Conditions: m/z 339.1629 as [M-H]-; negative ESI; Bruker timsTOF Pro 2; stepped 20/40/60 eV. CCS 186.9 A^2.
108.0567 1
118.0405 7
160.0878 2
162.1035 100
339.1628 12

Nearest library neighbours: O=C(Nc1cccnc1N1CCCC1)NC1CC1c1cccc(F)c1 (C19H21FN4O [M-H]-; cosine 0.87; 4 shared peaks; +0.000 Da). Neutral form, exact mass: 340.1699. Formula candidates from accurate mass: C13H29ClN4O2S (+0.6 ppm), C19H21FN4O (+0.7 ppm), C22H20N4 (+4.1 ppm), C14H21F5N4 (+4.5 ppm), C19H24N4S (-5.9 ppm); 43 CHNOPSFCl formulas within 10 ppm. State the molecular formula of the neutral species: C19H21FN4O. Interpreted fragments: 162.1035 C9H12N3-; 118.0405 C6H4N3-. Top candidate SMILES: O=C(Nc1cccnc1N1CCCC1)NC1CCc2cc(F)ccc21. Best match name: 3-(5-fluoro-2,3-dihydro-1H-inden-1-yl)-1-[2-(pyrrolidin-1-yl)pyridin-3-yl]urea.
